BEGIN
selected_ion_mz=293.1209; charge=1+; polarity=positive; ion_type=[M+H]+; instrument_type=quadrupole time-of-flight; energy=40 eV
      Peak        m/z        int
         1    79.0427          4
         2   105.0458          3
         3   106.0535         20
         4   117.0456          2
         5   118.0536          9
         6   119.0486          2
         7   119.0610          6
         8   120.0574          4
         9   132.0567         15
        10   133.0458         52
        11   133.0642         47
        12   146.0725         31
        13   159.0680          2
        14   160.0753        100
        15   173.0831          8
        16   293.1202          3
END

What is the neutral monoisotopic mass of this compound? 292.1124. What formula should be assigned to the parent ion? C17H14FN4+. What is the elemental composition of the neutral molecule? C17H13FN4. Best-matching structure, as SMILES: c1cc(F)ccc1C#CCNc1ccc(-n2cncn2)cc1. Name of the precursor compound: N-[3-(4-fluorophenyl)prop-2-yn-1-yl]-4-(1H-1,2,4-triazol-1-yl)aniline.
